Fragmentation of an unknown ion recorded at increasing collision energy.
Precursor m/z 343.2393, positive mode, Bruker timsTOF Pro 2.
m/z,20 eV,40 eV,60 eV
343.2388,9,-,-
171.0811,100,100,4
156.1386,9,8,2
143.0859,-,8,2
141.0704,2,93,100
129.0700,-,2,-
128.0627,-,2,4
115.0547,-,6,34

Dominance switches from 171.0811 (C12H11O+) to 141.0704 (C11H9+) across the collision energy range.
Adduct: [M+H]+
Fragments: 171.0811 C12H11O+, 141.0704 C11H9+, 115.0547 C9H7+
Formula: C21H30N2O2
Name: 1-[4-({[(2-methoxynaphthalen-1-yl)methyl]amino}methyl)piperidin-1-yl]propan-2-ol
Smiles: c1cccc2c(CNCC3CCN(CC(C)O)CC3)c(OC)ccc12
